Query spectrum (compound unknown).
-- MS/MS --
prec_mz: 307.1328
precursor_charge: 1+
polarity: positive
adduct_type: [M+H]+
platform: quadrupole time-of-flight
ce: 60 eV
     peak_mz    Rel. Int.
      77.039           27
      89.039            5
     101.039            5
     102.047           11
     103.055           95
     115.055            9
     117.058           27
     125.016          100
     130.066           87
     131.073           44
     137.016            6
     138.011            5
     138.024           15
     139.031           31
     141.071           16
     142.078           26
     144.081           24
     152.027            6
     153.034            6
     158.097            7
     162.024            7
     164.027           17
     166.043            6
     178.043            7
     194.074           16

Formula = C15H19ClN4O
Smiles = CC1COC(c2cccc(Cl)c2)CN1Cc1ncnn1C
